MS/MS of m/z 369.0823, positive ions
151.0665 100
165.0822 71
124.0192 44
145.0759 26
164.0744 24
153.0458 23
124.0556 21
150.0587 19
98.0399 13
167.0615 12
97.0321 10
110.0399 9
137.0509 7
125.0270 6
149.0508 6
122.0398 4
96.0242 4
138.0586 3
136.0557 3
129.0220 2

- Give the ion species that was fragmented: [M+H]+
- Theoretical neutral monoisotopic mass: 368.0755
- Which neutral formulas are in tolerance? C13H16F3N2O5P (+0.4 ppm), C12H13ClN8O4 (+0.5 ppm), C11H19F3O8S (-0.7 ppm), C15H14F2N4O3S (-1.2 ppm), C22H18Cl2O (+4.2 ppm); 79 CHNOPSFCl formulas within 5 ppm
- Best-fit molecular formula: C15H14F2N4O3S
- The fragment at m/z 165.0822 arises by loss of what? C6H5FN2O3S
- Structure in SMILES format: O=S1(=O)N(C)c2ccc(F)cc2N1CCNC(=O)c1ccncc1F
- Instrument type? Orbitrap ID-X
- Collision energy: 60% (normalized)
